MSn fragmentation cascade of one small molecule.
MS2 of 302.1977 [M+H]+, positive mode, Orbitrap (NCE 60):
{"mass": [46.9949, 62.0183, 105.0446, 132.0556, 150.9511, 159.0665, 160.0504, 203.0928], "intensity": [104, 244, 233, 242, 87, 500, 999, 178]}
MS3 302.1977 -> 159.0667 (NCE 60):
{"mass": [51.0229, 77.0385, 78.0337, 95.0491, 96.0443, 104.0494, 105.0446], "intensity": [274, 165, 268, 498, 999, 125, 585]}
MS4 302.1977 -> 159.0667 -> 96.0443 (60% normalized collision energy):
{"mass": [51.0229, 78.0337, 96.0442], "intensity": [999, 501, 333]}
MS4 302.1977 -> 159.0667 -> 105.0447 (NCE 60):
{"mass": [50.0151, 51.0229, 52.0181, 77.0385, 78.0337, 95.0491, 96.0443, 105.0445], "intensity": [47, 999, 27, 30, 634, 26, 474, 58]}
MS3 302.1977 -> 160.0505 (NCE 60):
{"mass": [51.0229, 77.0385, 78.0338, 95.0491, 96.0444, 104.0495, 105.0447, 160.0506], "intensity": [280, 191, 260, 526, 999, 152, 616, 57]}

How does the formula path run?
C16H24N5O+ -(C8H17NO)-> C8H7N4+ -(C2H2N2)-> C6H5N2+
C16H24N5O+ -(C8H18N2)-> C8H6N3O+
State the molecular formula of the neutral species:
C16H23N5O
Compound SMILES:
c1(C(=O)NCCN2CCCC(C)C2)c(N)nn2ccccc12
